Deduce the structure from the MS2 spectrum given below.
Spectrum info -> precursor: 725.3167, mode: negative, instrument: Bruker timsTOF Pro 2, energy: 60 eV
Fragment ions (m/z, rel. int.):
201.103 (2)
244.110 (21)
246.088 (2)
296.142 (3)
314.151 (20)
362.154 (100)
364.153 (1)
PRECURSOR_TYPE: [2M-H]-
Computed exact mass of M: 363.1617
Parent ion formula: C36H49N6O6S2-
Major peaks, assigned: 244.110 C13H14N3O2-
Can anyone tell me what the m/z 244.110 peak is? C13H14N3O2-
Q: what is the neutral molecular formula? C18H25N3O3S
Equivalents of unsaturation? 8
Substructures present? amide, alcohol, thioether, benzene ring, imidazole
Identify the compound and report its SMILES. CSC(CO)C(C)NC(=O)c1ccc2c(c1)[nH]c(=O)n2C1CCCC1
